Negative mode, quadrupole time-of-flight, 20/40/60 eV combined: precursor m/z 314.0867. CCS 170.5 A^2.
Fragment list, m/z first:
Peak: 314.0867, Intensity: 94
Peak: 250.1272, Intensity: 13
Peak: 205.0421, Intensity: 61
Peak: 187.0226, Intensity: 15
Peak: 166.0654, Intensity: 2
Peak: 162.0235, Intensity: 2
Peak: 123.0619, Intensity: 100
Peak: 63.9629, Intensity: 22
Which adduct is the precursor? [M-H]-
If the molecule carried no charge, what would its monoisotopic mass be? 315.0941
Major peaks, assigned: 205.0421 C7H11NO4S-, 63.9629 O2S-
What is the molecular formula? C14H18FNO4S
Calculate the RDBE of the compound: 6
What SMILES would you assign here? O=C(CS(=O)(=O)Cc1ccc(F)cc1)NCC1CCCO1
